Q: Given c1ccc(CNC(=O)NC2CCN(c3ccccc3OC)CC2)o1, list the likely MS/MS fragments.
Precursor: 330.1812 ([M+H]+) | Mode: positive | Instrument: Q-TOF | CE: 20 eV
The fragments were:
Abundant (above 30% of base peak)	190.1233 [C12H16NO+], 207.1501 [C12H19N2O+], 233.1293 [C13H17N2O2+], 330.1819 [C18H24N3O3+]
Low abundance (below 5%)	136.0766 [C8H10NO+], 207.1135 [C11H15N2O2+]
Ion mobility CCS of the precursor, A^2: 178.1
